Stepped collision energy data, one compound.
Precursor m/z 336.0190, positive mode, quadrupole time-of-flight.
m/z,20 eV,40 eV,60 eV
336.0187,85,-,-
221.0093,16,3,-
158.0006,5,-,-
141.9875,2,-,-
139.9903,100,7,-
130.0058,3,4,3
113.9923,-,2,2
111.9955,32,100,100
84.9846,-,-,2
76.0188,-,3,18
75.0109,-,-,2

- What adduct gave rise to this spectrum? [M+H]+
- Top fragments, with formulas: 221.0093 C8H5ClF3N2+, 139.9903 C6H3ClNO+
- Elemental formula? C12H9ClF3N3OS
- Which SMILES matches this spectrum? Cc1csc(N(CC(F)(F)F)C(=O)c2cc(Cl)ccn2)n1
